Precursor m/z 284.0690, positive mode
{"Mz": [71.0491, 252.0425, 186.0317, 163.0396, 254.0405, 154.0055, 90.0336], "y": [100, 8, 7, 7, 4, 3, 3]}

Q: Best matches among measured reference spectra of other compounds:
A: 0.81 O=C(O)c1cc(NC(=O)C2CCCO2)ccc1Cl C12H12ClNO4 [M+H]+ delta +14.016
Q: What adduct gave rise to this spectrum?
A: [M+H]+
Q: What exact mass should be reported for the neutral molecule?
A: 283.0611
Q: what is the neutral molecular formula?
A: C13H14ClNO4
Q: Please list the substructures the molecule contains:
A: ester, amide, methoxy, benzene ring, aryl chloride
Q: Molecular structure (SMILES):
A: COC(=O)c1ccc(Cl)c(NC(=O)C2CCCO2)c1
Q: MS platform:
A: Bruker timsTOF Pro 2
Q: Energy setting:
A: 20/40/60 eV combined
Q: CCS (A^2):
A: 163.0
